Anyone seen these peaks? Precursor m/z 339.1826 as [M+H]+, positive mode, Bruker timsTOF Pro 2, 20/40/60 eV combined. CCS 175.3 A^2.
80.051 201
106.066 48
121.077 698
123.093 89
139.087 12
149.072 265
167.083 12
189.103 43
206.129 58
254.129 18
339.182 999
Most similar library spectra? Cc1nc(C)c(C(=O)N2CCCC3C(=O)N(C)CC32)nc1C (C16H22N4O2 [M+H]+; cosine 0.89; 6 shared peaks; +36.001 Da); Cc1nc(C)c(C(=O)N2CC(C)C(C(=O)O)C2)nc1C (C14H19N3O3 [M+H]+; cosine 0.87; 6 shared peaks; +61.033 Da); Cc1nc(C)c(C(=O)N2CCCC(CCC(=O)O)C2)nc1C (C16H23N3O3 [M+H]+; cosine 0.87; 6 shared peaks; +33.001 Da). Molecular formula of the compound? C19H22N4O2. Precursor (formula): C19H23N4O2+. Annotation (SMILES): Cc1nc(C)c(C(=O)N(C)C2CCN(c3ccccc3)C2=O)nc1C. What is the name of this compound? N,3,5,6-tetramethyl-N-(2-oxo-1-phenylpyrrolidin-3-yl)pyrazine-2-carboxamide.
